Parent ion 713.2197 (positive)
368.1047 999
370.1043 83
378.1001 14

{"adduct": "[2M+Na]+", "neutral_mass": "345.1147", "formula": "C17H19N3O3S", "instrument": "Bruker timsTOF Pro 2", "collision_energy": "stepped 20/40/60 eV", "ccs": "257.0"}
